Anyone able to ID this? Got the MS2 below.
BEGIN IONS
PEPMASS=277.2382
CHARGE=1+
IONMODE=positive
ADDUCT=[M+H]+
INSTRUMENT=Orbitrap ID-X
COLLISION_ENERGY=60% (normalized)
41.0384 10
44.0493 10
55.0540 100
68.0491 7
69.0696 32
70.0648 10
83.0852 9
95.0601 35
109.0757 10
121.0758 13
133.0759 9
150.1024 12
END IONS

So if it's [M+H]+, the molecule itself is 277.2382 - 1.0073 = 276.2309 Da.
Mass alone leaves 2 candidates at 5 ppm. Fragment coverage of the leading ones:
C16H28N4 -1.7 ppm, 100%
C15H32O4 +3.1 ppm, 0%
The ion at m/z 95.0601 discriminates the candidates: C16H28N4 gives C5H7N2+, while C15H32O4 offers no subformula.
The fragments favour C16H28N4 (-1.7 ppm; RDBE 5).
Explaining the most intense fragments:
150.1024 C8H12N3+, loss of C8H17N
121.0758 C7H9N2+, loss of C9H20N2
109.0757 C6H9N2+, loss of C10H20N2
95.0601 C5H7N2+, loss of C11H22N2
70.0648 C4H8N+, loss of C12H21N3; pyrrolinium (proline/pyrrolidine immonium)
69.0696 C5H9+, loss of C11H20N4
55.0540 C4H7+, loss of C12H22N4
44.0493 C2H6N+, loss of C14H23N3
41.0384 C3H5+, loss of C13H24N4
Proposed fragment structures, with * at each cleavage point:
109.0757 *CC(*)c1cnn(C)c1
95.0601 *C(*)c1cnn(C)c1
55.0540 *CC(*)(C)C
Formula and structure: C16H28N4; Cn1cc(C2CN(CCC(C)(C)C3CC3)CC2N)cn1
